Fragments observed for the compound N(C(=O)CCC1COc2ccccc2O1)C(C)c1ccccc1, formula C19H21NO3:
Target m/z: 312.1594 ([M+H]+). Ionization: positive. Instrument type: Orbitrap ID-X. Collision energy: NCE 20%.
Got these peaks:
Major (over 30%): 105.0697,191.0702,208.0968
Moderate (5 to 30%): 98.0599,147.0440,312.1595
Minor (up to 5%): 173.0598
